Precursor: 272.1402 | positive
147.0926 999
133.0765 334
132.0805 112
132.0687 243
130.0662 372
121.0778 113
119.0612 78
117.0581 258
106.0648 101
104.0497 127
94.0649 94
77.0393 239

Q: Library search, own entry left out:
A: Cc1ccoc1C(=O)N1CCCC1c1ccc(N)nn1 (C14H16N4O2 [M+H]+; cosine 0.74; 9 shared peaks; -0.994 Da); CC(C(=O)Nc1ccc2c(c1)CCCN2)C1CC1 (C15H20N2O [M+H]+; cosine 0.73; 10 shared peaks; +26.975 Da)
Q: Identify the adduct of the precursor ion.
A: [M+H]+
Q: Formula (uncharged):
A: C15H17N3O2
Q: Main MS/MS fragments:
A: 147.0926 C9H11N2+; 133.0765 C8H9N2+; 132.0687 C8H8N2+; 130.0662 C9H8N+; 117.0581 C8H7N+
Q: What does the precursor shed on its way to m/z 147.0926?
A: C6H7NO2
Q: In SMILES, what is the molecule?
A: Cc1cc(CC(=O)Nc2ccc3c(c2)CCCN3)no1
Q: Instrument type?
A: Bruker timsTOF Pro 2
Q: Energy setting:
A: 60 eV
